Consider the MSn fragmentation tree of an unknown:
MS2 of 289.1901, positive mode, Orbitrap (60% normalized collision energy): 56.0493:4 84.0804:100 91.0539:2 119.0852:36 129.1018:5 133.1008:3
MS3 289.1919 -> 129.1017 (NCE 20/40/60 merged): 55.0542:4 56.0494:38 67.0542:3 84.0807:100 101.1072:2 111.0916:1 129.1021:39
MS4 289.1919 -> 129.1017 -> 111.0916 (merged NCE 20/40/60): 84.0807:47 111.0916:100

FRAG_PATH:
C17H25N2O2+ -(C11H12O)-> C6H13N2O+ -(H2O)-> C6H11N2+
In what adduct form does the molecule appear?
[M+H]+
Empirical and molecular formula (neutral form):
C17H24N2O2
Structural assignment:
Cc1ccc(CCC(=O)NC2CCCCNC2=O)c(C)c1
